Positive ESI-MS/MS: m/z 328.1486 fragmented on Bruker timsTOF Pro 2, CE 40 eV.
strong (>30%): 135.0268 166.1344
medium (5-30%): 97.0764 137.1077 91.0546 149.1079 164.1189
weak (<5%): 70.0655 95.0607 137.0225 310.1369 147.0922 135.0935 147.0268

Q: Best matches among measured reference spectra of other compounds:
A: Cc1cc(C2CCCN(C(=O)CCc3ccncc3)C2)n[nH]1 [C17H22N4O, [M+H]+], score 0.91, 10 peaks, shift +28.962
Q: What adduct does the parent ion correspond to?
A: [M+H]+
Q: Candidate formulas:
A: C18H21N3OS (+2.4 ppm), C15H19F6N (-2.6 ppm), C10H25N5O3S2 (+4.4 ppm), C14H21N3O6 (-5.2 ppm), C10H20ClF2N7O (+8.3 ppm); 41 CHNOPSFCl formulas within 10 ppm
Q: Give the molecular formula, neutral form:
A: C18H21N3OS
Q: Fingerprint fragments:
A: 91.0546 = benzyl/tropylium
Q: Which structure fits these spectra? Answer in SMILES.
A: c1ccc2c(c1)SCC2C(=O)N1CCCC(c2cc(C)[nH]n2)C1
